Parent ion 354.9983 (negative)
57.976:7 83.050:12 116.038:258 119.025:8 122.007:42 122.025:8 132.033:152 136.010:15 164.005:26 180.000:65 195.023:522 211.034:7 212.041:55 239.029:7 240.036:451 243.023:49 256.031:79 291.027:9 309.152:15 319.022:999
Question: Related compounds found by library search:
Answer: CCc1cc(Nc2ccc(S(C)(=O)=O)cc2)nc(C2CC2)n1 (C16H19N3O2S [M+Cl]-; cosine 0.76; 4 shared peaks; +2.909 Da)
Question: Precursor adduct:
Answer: [M+Cl]-
Question: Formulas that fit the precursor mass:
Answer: C14H12N2O3S2 (-0.1 ppm), C16H11Cl2FN2 (+1.8 ppm), C15H5FN6S (+2.7 ppm); 47 CHNOPSFCl formulas within 5 ppm
Question: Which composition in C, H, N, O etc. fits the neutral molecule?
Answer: C14H12N2O3S2
Question: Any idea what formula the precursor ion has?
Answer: C14H12ClN2O3S2-
Question: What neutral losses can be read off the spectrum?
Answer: ClH (hydrogen chloride) to 319.022
Question: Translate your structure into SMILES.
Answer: CS(=O)(=O)c1ccc(Nc2nc(-c3ccoc3)cs2)cc1
Question: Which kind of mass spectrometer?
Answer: Orbitrap ID-X, MSn scans merged into one pseudo-MS2
Question: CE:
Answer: stepped or merged NCE 15/20/40/60
